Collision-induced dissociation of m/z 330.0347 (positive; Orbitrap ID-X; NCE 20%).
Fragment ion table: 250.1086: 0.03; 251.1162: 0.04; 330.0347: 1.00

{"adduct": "[M+H]+", "formula": "C14H12BrN5", "fragments": "251.1162 C14H13N5+", "groups": "aniline nitrogen; benzene ring; imidazole; pyrimidine; aryl bromide", "smiles": "Brc1ccccc1Nc1ncnc2c1ncn2C1CC1", "name": "N-(2-bromophenyl)-9-cyclopropyl-9H-purin-6-amine"}
